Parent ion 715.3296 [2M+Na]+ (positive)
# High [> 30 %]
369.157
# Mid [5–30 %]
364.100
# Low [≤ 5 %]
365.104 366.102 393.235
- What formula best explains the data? C19H23FN2O3
- Instrument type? Bruker timsTOF Pro 2
- Energy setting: 40 eV
- CCS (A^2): 261.4
